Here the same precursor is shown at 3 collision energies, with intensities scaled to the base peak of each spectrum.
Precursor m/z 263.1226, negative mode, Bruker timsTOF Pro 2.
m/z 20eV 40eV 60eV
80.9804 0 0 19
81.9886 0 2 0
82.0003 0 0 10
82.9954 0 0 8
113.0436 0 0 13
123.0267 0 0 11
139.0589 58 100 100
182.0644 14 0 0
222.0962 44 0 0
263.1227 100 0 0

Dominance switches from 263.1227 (C14H19N2OS-) to 139.0589 (C8H11S-) across the collision energy range.
Q: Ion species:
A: [M-H]-
Q: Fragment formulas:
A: 222.0962 C12H16NOS-; 182.0644 C9H12NOS-; 139.0589 C8H11S-; 123.0267 C7H7S-; 80.9804 C4HS-
Q: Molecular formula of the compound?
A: C14H20N2OS
Q: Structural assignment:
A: CCC(CC#N)NC(=O)c1ccc(C(C)(C)C)s1
